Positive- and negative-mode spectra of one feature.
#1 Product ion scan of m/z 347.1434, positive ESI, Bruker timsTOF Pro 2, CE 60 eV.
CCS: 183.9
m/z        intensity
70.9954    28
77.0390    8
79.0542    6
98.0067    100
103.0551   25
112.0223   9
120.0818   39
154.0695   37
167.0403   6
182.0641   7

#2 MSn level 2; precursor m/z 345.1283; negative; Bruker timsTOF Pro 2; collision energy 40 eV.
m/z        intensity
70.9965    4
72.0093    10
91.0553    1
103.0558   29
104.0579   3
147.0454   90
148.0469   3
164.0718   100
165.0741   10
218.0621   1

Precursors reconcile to 346.1361 from 347.1434 as [M+H]+; 346.1356 from 345.1283 as [M-H]-.
{"formula": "C18H22N2O3S", "fragments": "from the [M-H]- precursor, 164.0718 C9H10NO2-, 147.0454 C9H7O2-, 103.0558 C8H7-, 72.0093 C2H2NO2-", "smiles": "CC(C)(C)c1nc(CC(=O)NC(Cc2ccccc2)C(=O)O)cs1", "name": "2-[2-(2-tert-butyl-1,3-thiazol-4-yl)acetamido]-3-phenylpropanoic acid"}
